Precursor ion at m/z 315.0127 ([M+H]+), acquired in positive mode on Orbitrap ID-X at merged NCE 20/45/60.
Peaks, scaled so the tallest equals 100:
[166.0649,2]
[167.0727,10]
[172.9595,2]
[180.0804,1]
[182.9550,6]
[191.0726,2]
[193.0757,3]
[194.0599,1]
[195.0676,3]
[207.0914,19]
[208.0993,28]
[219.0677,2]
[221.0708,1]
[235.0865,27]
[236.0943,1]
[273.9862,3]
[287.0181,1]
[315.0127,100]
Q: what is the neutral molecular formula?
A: C15H11BrN2O
Q: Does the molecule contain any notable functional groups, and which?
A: benzene ring, pyrazole, aryl bromide
Q: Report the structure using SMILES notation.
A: Cc1nn(-c2ccc(Br)cc2)c2c(=O)ccccc12
